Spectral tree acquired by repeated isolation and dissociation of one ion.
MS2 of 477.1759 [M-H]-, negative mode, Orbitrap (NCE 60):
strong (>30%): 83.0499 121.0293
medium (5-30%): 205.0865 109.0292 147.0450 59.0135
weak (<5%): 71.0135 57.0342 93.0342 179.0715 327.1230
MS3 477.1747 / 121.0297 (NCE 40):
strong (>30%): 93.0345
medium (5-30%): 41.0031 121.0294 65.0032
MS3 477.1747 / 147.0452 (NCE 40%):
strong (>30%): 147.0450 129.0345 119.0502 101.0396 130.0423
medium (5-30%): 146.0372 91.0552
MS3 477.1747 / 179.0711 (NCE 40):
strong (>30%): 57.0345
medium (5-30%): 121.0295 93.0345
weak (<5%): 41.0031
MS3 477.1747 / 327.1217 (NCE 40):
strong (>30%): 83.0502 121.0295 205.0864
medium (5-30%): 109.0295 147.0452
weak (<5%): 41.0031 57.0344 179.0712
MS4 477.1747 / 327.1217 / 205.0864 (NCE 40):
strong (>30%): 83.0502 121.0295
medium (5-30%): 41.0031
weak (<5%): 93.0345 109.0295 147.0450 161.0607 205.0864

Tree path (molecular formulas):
C24H29O10-, minus C17H24O8 gives C7H5O2-
C24H29O10-, minus C15H22O8 gives C9H7O2-
C24H29O10-, minus C14H18O7 gives C10H11O3-
C24H29O10-, minus C5H10O5 gives C19H19O5-, minus C7H6O2 gives C12H13O3-
- What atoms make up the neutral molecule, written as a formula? C24H30O10
- What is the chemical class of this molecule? Diarylheptanoids / Linear diarylheptanoids
- What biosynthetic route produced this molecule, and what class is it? Shikimates and Phenylpropanoids > Diarylheptanoids > Linear diarylheptanoids
- Any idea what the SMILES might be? O=C(CCc1ccc(O)c(O)c1)CC(CCc1ccc(O)c(O)c1)OC1OCC(O)C(O)C1O
- Which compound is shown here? Oregonin
- From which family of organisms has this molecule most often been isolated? Betulaceae
